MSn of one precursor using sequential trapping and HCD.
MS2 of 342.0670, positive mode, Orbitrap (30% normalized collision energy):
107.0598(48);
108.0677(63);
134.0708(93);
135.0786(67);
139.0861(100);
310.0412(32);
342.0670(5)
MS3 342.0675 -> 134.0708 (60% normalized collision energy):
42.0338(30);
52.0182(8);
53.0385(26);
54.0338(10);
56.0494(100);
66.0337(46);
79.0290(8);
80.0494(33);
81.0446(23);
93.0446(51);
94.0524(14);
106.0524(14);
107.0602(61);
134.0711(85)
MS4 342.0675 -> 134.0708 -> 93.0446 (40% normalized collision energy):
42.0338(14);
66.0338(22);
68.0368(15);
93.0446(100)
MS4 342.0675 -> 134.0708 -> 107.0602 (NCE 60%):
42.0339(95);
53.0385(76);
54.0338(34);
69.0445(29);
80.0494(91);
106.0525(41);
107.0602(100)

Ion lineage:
C14H17ClN3O3S+ -(C7H9ClO3S)-> C7H8N3+ -(C2H3N)-> C5H5N2+
C14H17ClN3O3S+ -(C7H9ClO3S)-> C7H8N3+ -(CHN)-> C6H7N2+
1. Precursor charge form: [M+H]+
2. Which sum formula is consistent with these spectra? C14H16ClN3O3S
3. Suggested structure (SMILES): COC1(c2nccn2C)CN(S(=O)(=O)c2cccc(Cl)c2)C1
